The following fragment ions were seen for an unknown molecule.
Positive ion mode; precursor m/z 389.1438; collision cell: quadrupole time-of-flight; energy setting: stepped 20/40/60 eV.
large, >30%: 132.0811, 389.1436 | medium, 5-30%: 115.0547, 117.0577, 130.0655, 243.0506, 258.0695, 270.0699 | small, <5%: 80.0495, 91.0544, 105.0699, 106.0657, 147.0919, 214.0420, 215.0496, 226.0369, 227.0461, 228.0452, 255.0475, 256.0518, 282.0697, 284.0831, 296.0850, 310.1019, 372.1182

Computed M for [M+H]+: 389.1438 - 1.0073 = 388.1365
Formula: C22H20N4OS, +1.9 ppm, RDBE 15 (one of 126 candidates at 10 ppm).
Assign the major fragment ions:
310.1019 C17H16N3OS+, loss of C5H5N
270.0699 C14H12N3OS+, loss of C8H9N
258.0695 C13H12N3OS+, loss of C9H9N
132.0811 C9H10N+, loss of C13H11N3OS
130.0655 C9H8N+, loss of C13H13N3OS
117.0577 C8H7N+, loss of C14H14N3OS
115.0547 C9H7+, loss of C13H14N4OS
Suggested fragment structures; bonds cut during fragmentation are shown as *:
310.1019 *C1CCCN1c1ncnc2scc(-c3ccc(OC)cc3)c12
270.0699 *CN(*)c1ncnc2scc(-c3ccc(OC)cc3)c12
258.0695 *N(*)c1ncnc2scc(-c3ccc(OC)cc3)c12
132.0811 *CCCC(*)c1cccnc1
Conclusion: 3-{1-[5-(4-methoxyphenyl)thieno[2,3-d]pyrimidin-4-yl]pyrrolidin-2-yl}pyridine, C22H20N4OS, COc1ccc(-c2csc3ncnc(N4CCCC4c4cccnc4)c23)cc1.
